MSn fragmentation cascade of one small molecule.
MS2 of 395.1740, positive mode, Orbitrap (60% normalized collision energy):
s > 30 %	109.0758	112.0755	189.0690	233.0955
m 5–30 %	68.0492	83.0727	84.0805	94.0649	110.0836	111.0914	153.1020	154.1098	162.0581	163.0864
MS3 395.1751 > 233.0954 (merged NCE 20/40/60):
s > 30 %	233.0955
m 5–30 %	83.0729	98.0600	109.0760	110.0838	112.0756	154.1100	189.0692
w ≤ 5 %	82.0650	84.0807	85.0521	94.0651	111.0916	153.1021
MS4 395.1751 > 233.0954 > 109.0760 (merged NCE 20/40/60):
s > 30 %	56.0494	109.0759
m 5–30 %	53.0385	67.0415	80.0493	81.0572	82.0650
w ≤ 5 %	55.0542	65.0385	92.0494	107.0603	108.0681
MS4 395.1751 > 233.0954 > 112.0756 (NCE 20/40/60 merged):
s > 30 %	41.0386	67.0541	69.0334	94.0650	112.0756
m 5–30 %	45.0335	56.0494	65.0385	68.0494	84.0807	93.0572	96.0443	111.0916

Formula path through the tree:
C18H27N4O4S+ -(C9H10N2O)-> C9H17N2O3S+ -(C3H8O3S)-> C6H9N2+
C18H27N4O4S+ -(C9H10N2O)-> C9H17N2O3S+ -(C3H7NO2S)-> C6H10NO+
1. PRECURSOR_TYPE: [M+H]+
2. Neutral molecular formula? C18H26N4O4S
3. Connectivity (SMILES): Cc1nn(CCNC(=O)C2CCN(S(C)(=O)=O)CC2)c(C)c1-c1ccco1
